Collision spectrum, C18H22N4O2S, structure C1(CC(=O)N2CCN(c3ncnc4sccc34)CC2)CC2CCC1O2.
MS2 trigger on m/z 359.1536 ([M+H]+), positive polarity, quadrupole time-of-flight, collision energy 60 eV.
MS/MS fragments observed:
77.039 13
79.055 10
91.054 4
93.070 9
95.050 3
121.067 5
124.076 3
135.002 12
137.018 6
150.025 4
151.033 35
152.028 6
164.029 5
176.028 3
178.044 100
190.042 4
204.060 14
208.133 10
221.087 24
247.065 3
